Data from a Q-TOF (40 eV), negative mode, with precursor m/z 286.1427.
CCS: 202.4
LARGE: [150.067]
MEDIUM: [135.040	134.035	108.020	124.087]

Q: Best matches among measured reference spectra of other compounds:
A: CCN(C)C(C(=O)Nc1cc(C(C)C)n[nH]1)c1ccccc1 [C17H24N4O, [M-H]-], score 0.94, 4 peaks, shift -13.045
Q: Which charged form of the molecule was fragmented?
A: [M-H]-
Q: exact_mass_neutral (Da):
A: 287.1495
Q: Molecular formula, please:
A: C13H17N7O
Q: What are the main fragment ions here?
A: 150.067 C7H8N3O-, 134.035 C6H4N3O-, 108.020 C4H2N3O-
Q: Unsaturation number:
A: 9
Q: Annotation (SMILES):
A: N(C(=O)Nc1ccn(CCC#N)n1)c1cc(C(C)C)n[nH]1
